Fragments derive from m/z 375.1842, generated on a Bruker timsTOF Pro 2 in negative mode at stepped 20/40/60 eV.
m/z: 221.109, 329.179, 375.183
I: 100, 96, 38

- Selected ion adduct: [M+HCOO]-
- Monoisotopic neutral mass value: 330.1856
- Which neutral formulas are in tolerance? C18H23FN4O (+1.2 ppm), C15H29F3O2S (+5.9 ppm), C14H29ClF2N2O2 (-7.8 ppm); 31 CHNOPSFCl formulas within 10 ppm
- Provide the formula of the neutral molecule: C18H23FN4O
- Main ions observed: 329.179 C18H22FN4O-, 221.109 C12H14FN2O-
- Sum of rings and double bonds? 9
- Name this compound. 3-{[1-(4-fluorophenyl)cyclobutyl]methyl}-1-[2-(1-methyl-1H-pyrazol-5-yl)ethyl]urea
- Give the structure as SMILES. Cn1nccc1CCNC(=O)NCC1(c2ccc(F)cc2)CCC1
